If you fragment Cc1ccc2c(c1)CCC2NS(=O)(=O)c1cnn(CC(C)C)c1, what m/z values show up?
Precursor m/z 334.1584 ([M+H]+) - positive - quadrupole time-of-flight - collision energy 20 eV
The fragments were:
BIG PEAKS [>30%]: 204.081. MID-SIZE PEAKS [5-30%]: 148.018 334.159 131.086 206.078. SMALL PEAKS [<5%]: 130.992.
CCS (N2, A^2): 177.0
